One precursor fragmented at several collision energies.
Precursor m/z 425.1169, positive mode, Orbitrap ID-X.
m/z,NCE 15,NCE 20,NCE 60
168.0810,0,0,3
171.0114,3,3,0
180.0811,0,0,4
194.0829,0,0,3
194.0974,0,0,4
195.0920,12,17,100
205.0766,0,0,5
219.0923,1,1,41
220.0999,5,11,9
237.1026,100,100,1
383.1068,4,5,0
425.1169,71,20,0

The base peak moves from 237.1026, C15H13N2O+, at the lowest energy to 195.0920, C13H11N2+, at the highest.
How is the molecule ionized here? [M+H]+. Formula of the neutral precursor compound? C22H20N2O5S. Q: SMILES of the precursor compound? COc1ccc(S(=O)(=O)N(C(C)=O)c2ccccc2C=Cc2cc[n+]([O-])cc2)cc1.
